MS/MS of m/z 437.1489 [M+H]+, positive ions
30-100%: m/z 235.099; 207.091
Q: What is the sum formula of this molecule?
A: C22H21ClN6O2
Q: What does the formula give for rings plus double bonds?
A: 15
Q: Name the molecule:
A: Losartan carboxylic acid
Q: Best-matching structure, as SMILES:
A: CCCCc1nc(Cl)c(C(=O)O)n1Cc1ccc(-c2ccccc2-c2nn[nH]n2)cc1
Q: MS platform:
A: Orbitrap ID-X
Q: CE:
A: NCE 15%
